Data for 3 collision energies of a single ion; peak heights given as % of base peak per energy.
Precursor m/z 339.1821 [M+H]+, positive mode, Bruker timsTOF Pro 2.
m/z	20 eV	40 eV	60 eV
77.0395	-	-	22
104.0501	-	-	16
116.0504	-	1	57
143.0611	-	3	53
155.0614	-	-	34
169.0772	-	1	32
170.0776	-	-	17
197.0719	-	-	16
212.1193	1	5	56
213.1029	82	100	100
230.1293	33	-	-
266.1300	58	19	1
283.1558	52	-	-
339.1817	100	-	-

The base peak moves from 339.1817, C19H23N4O2+, at the lowest energy to 213.1029, C13H13N2O+, at the highest.
1. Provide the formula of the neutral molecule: C19H22N4O2
2. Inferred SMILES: CCc1ncc(CNC(=O)c2cc(C(C)C)n(-c3ccccc3)n2)o1
